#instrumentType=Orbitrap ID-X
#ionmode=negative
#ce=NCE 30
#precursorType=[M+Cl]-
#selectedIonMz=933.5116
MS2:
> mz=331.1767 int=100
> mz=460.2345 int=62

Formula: C48H70N10O7
Smiles: CCC(C)C(NC(=O)C(N)CC(C)C)C(=O)N1CCCC1C(=O)N1CCCC1C(=O)NC(Cc1ccccc1)C(=O)NC(Cc1c[nH]c2ccccc12)C(=O)NC(CCCCN)C(N)=O
